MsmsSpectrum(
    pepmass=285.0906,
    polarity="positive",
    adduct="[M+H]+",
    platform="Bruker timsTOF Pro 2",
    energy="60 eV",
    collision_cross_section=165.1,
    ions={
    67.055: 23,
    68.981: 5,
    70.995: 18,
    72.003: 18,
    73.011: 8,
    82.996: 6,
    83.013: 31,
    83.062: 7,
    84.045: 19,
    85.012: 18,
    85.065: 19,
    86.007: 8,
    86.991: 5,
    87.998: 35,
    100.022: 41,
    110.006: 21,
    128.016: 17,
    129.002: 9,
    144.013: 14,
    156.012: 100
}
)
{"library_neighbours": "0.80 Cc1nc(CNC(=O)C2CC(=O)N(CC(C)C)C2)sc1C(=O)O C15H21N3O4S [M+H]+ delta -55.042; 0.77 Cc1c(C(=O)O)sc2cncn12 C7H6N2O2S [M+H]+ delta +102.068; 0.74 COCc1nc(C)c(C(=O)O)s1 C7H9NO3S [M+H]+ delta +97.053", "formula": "C12H16N2O4S", "fragments": "156.012 C6H6NO2S+; 128.016 C5H6NOS+; 110.006 C5H4NS+; 100.022 C4H6NS+; 85.065 C5H9O+; 84.045 C4H6NO+; 83.013 C4H3O2+; 67.055 C5H7+", "smiles": "Cc1nc(CNC(=O)C2CCCOC2)sc1C(=O)O"}
